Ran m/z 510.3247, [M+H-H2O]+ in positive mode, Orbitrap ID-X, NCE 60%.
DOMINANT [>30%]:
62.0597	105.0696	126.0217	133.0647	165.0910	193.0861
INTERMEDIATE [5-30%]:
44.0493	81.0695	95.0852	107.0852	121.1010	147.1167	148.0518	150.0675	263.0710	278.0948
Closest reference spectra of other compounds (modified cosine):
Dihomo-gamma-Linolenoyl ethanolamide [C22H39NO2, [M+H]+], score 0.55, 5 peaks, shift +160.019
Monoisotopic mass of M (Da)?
527.3281
Formulas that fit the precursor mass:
C28H49NO6S (-0.1 ppm), C29H42FN5O3 (+1.6 ppm), C29H42F5N3 (-3.6 ppm), C37H41N3 (-3.9 ppm), C24H49NO11 (-4.9 ppm); 56 CHNOPSFCl formulas within 5 ppm
Determine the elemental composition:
C28H49NO6S
